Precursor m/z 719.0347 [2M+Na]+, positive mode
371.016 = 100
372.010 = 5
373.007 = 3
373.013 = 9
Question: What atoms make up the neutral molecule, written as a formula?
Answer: C15H12N2O4S2
Question: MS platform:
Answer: Bruker timsTOF Pro 2
Question: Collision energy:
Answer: 40 eV
